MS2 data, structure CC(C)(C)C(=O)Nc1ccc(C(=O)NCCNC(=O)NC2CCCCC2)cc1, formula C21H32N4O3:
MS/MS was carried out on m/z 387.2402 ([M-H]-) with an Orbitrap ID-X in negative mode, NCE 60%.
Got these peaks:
strong (>30%): 176.107 262.155
medium (5-30%): 41.998 44.998 215.118 245.128
weak (<5%): 85.040 178.097
